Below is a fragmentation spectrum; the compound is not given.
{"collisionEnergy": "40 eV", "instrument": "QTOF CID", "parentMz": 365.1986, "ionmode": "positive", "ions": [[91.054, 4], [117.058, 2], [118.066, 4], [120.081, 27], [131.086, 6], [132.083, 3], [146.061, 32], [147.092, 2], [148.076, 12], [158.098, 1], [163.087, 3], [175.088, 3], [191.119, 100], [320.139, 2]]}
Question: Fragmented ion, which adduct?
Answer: [M+H]+
Question: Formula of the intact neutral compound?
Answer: C21H24N4O2
Question: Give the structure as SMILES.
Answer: CCNC(=O)c1ccc(NCc2nc(-c3ccc(CC)cc3)no2)c(C)c1
